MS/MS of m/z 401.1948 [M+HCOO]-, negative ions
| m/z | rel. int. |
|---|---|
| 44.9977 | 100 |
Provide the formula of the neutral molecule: C18H24N6O2. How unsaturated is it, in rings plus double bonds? 10. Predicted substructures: amide, benzene ring, piperidine. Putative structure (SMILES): CN(C)C(=O)c1ccc(C(=O)N2CCC(c3nc(N)n(C)n3)CC2)cc1. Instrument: Orbitrap ID-X. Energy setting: 15% (normalized).
